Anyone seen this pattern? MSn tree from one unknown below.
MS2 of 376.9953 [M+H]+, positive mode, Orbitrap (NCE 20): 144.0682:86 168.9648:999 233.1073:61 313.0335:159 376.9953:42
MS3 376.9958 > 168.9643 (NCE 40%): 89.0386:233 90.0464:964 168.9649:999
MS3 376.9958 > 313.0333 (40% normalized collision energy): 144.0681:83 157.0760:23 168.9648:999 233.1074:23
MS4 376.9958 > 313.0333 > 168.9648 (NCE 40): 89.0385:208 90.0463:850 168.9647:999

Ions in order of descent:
C16H14BrN2O2S+ -(C9H8N2O2S)-> C7H6Br+
{"formula": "C16H13BrN2O2S", "smiles": "O=S(=O)(Cc1ccc(Br)cc1)Nc1cccc2cccnc12", "name": "(4-bromophenyl)-N-(8-quinolinyl)methanesulfonamide"}
